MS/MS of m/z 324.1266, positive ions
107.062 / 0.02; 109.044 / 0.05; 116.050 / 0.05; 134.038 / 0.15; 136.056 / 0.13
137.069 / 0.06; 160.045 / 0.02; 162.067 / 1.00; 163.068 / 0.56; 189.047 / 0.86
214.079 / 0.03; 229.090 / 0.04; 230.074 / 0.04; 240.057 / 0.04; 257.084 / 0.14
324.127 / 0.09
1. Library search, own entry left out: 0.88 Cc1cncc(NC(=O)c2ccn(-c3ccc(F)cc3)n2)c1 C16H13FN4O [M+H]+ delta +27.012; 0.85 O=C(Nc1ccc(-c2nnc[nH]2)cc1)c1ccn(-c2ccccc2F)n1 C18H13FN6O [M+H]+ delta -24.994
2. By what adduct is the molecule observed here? [M+H]+
3. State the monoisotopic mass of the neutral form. 323.1182
4. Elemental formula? C17H14FN5O
5. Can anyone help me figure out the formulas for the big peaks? 189.047 C10H6FN2O+, 163.068 C9H8FN2+, 162.067 C8H8N3O+, 109.044 C7H6F+
6. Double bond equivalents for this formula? 13
7. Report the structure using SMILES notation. n1cc(NC(=O)c2ccn(-c3cccc(F)c3)n2)cnc1C1CC1
8. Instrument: Bruker timsTOF Pro 2
9. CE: 40 eV
10. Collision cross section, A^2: 183.4
